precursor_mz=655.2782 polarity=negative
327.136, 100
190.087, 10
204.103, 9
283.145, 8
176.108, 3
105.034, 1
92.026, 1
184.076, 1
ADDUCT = [2M-H]-
FORMULA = C18H20N2O4
FRAGMENTS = 327.136 C18H19N2O4-, 283.145 C17H19N2O2-, 204.103 C12H14NO2-, 190.087 C11H12NO2-
SMILES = CC(C)C(NC(=O)c1cccc(OCc2cccnc2)c1)C(=O)O
INSTRUMENT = Bruker timsTOF Pro 2
COLLISION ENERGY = stepped 20/40/60 eV
CCS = 249.8
